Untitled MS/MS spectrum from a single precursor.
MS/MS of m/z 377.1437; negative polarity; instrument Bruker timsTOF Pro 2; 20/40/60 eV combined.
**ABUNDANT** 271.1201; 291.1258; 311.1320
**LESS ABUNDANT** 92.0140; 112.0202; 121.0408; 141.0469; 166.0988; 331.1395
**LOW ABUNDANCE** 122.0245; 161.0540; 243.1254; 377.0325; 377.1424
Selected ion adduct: [M+HCOO]-
Composition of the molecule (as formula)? C14H19F3N4O2
Assigned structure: CC(C)n1ccc(CC(=O)N2CC(C(N)=O)C(C(F)(F)F)C2)n1
